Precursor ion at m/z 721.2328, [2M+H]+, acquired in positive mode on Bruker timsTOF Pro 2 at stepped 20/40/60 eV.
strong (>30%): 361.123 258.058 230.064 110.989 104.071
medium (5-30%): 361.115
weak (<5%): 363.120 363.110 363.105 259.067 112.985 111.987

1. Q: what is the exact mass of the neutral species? 360.1144
2. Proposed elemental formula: C18H20N2O4S
3. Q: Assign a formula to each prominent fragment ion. 258.058 C14H12NO2S+, 230.064 C13H12NOS+, 110.989 C5H3OS+, 104.071 C4H10NO2+
4. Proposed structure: CC(CC(=O)O)NC(=O)C(Cc1ccccc1)NC(=O)c1cccs1
5. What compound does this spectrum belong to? 3-{3-phenyl-2-[(thiophen-2-yl)formamido]propanamido}butanoic acid
